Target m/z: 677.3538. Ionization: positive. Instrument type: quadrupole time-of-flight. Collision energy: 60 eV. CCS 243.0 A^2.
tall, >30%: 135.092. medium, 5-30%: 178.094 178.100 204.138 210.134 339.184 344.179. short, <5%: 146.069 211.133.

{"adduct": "[2M+H]+", "formula": "C19H22N4O2", "fragments": "135.092 C8H11N2+", "groups": "urea, benzene ring, furan, pyrazole", "smiles": "CC(NC(=O)NC1CCCc2c1cnn2C)c1cc2ccccc2o1"}
